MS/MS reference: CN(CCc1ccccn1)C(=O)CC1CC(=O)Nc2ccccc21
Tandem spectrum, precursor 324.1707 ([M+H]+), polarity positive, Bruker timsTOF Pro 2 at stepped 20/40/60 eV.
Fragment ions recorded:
[78.0346,7] C5H4N+ | [94.0658,15] C6H8N+ | [106.0657,100] C7H8N+ | [128.0500,31] C9H6N+ | [137.1077,8] C8H13N2+ | [146.0604,48] C9H8NO+ | [179.1182,10] C10H15N2O+ | [324.1715,54] C19H22N3O2+
Ion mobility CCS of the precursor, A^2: 170.5
